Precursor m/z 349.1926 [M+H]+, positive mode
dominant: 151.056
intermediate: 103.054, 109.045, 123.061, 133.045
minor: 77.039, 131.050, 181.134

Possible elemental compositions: C19H25FN2O3 (+1.2 ppm), C16H26F2N2O4 (-2.1 ppm), C22H24N2O2 (+4.4 ppm), C17H33O3PS (-10.0 ppm); 40 CHNOPSFCl formulas within 10 ppm. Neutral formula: C19H25FN2O3. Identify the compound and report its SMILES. CCc1ccc(F)cc1C(=O)N1CCC(C2CCC(C(N)=O)O2)CC1. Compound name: (2R,5S)-5-[1-(2-ethyl-5-fluorobenzoyl)piperidin-4-yl]oxolane-2-carboxamide. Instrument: Bruker timsTOF Pro 2. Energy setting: 40 eV. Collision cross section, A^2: 177.0.
